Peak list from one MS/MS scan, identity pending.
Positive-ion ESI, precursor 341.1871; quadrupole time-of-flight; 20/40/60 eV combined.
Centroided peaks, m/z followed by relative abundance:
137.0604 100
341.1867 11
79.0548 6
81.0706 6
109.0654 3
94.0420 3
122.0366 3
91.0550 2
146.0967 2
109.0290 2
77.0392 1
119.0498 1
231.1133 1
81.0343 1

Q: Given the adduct [M+H]+, what is the neutral mass? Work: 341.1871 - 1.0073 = 340.1798 Da.
At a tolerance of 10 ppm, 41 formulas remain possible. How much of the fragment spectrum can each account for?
C18H29O4P -1.5 ppm, 96%
C19H29ClO3 -2.1 ppm, 96%
C20H24N2O3 +3.3 ppm, 96%
C14H25N6O2P +6.4 ppm, 98%
C13H21FN8O2 +7.9 ppm, 99%
Coverage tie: C20H24N2O3 and C13H21FN8O2. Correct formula C20H24N2O3, mass error +3.3 ppm, RDBE 10.
Here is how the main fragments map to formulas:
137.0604 C8H9O2+, loss of C12H16N2O
109.0654 C7H9O+, loss of C13H16N2O2
81.0706 C6H9+, loss of C14H16N2O3
79.0548 C6H7+, loss of C14H18N2O3
The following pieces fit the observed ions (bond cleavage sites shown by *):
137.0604 *C(=O)c1ccoc1C(C)C
109.0654 *c1ccoc1C(C)C
79.0548 *c1ccccc1
So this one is N-methyl-N-(2-oxo-1-phenylpiperidin-3-yl)-2-(propan-2-yl)furan-3-carboxamide, C20H24N2O3, with SMILES CC(C)c1occc1C(=O)N(C)C1CCCN(c2ccccc2)C1=O.
Note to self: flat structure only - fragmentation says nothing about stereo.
